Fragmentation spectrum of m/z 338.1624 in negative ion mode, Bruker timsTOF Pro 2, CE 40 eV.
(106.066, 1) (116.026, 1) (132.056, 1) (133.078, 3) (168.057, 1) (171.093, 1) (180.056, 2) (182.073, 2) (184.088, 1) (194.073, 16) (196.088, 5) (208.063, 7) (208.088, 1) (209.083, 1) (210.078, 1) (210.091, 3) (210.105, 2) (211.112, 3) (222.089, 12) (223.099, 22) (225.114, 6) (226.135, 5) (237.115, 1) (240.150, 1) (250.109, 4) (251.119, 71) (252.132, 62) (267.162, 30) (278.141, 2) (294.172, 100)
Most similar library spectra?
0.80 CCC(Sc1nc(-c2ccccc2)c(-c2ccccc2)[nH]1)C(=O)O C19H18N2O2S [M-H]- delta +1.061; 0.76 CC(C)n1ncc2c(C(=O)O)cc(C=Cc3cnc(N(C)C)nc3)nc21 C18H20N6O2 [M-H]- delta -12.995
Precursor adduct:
[M-H]-
Formula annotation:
C18H21N5O2
Main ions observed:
294.172 C17H20N5-, 208.063 C11H6N5-, 194.073 C12H8N3-
Identify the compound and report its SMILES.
CCCn1nccc1C=Cc1cc(C(=O)O)c2cnn(C(C)C)c2n1
